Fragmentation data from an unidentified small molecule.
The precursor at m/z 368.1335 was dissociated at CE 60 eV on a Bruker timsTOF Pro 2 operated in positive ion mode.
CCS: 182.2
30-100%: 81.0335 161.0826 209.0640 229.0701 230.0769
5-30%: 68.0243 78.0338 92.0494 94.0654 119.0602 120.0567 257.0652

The [M+H]+ assignment implies a neutral mass of 368.1335 - 1.0073 = 367.1262 Da.
Formula: C16H16F3N5O2, +1.7 ppm, RDBE 10 (one of 90 candidates at 10 ppm).
Can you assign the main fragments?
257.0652 C10H8F3N4O+, loss of C6H9NO
229.0701 C9H8F3N4+, loss of C7H9NO2
161.0826 C8H9N4+, loss of C8H8F3NO2
94.0654 C6H8N+, loss of C10H9F3N4O2
92.0494 C6H6N+, loss of C10H11F3N4O2
81.0335 C5H5O+, loss of C11H12F3N5O
78.0338 C5H4N+, loss of C11H13F3N4O2
Assign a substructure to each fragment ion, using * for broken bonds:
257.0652 *C(=O)Cc1c(C)nc2nc(C(F)(F)F)nn2c1C
229.0701 *Cc1c(C)nc2nc(C(F)(F)F)nn2c1C
161.0826 *Cc1c(C)nc2nc(*)nn2c1C
81.0335 *Cc1ccco1
This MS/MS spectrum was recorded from Cc1nc2nc(C(F)(F)F)nn2c(C)c1CC(=O)N(C)Cc1ccco1, which has the formula C16H16F3N5O2.
